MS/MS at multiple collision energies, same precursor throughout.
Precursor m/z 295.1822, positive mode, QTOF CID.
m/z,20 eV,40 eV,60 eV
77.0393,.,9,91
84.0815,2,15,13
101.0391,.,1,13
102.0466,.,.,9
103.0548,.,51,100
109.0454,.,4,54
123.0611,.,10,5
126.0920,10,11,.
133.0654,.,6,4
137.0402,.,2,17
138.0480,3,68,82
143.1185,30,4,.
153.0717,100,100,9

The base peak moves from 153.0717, C9H10FO+, at the lowest energy to 103.0548, C8H7+, at the highest.
ADDUCT: [M+H]+
FRAGMENTS: 153.0717 C9H10FO+; 143.1185 C7H15N2O+; 138.0480 C8H7FO+; 137.0402 C8H6FO+; 126.0920 C7H12NO+; 109.0454 C7H6F+; 103.0548 C8H7+; 101.0391 C8H5+
FORMULA: C16H23FN2O2
SMILES: COc1ccc(F)cc1C(C)NC1CCN(C(C)=O)CC1
